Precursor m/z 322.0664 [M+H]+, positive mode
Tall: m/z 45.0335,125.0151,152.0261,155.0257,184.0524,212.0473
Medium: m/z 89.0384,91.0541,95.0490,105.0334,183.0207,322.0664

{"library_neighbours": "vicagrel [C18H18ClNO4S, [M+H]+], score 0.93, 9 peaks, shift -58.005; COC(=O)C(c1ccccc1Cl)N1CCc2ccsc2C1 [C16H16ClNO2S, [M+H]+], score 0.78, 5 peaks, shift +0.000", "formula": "C16H16ClNO2S", "class": "Organic acids and derivatives > Carboxylic acids and derivatives > Amino acids, peptides, and analogues", "smiles": "COC(=O)C(c1ccccc1Cl)N1CCc2sccc2C1", "name": "clopidogrel", "instrument": "Orbitrap ID-X, MSn scans merged into one pseudo-MS2", "collision_energy": "stepped or merged NCE 20/30/40/60"}
